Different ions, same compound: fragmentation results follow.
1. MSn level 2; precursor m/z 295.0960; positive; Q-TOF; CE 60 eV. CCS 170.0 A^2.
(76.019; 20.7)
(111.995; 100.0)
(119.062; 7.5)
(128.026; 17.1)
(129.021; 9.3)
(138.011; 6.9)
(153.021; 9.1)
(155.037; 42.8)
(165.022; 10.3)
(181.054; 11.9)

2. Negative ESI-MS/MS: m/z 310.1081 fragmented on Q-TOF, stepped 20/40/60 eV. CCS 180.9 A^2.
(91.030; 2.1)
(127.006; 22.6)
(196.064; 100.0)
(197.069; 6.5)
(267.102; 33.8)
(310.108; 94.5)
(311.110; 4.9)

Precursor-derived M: 311.1153 from 295.0960 as [M+H-NH3]+; 311.1154 from 310.1081 as [M-H]-.
Q: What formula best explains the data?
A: C13H18ClN5O2
Q: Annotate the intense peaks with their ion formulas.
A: from the [M-H]- precursor, 267.102 C12H16ClN4O-, 196.064 C9H11ClN3-, 127.006 C5H4ClN2-
Q: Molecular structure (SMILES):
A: NC(=O)NC(=O)CCN1CCN(c2cc(Cl)ccn2)CC1
